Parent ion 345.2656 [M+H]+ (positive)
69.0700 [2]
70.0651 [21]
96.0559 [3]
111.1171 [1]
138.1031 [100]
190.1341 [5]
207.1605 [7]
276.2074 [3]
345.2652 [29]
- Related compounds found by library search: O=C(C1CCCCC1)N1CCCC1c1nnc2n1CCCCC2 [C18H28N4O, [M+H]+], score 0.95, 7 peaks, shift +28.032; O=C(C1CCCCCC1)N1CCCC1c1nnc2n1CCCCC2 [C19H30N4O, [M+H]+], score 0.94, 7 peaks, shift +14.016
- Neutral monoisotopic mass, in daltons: 344.2576
- Which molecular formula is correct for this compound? C20H32N4O
- Assigned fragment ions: 207.1605 C11H19N4+, 190.1341 C11H16N3+, 138.1031 C7H12N3+, 70.0651 C4H8N+
- Peaks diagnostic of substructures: 70.0651 = pyrrolinium (proline/pyrrolidine immonium)
- Give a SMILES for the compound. O=C(CC1CCCCCC1)N1CCCC1c1nnc2n1CCCCC2
- Instrument: Bruker timsTOF Pro 2
- Collision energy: 40 eV
- CCS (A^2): 190.0
